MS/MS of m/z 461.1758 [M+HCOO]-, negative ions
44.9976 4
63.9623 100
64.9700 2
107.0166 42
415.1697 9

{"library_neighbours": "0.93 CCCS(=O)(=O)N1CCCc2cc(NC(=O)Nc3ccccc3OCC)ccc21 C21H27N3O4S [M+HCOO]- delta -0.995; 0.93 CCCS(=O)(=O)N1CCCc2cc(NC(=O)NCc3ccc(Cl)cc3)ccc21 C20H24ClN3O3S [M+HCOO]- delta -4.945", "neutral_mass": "416.1770", "formula": "C22H28N2O4S", "precursor_ion": "C23H29N2O6S-", "smiles": "CCCS(=O)(=O)N1CCCc2cc(NC(=O)Cc3ccc(OCC)cc3)ccc21", "instrument": "Orbitrap ID-X, MSn scans merged into one pseudo-MS2", "collision_energy": "stepped or merged NCE 15/20/40/60"}
